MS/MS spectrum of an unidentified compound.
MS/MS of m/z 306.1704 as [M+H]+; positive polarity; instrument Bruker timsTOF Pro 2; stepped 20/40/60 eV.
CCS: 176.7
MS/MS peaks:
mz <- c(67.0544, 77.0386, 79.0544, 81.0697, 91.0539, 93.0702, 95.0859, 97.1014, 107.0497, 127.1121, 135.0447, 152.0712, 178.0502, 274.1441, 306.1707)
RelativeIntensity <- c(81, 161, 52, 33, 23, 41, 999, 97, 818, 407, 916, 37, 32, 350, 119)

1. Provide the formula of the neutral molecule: C17H23NO4
2. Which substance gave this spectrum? 4-[(2-cyclohexyl-2-methoxyacetamido)methyl]benzoic acid
3. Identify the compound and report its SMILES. COC(C(=O)NCc1ccc(C(=O)O)cc1)C1CCCCC1
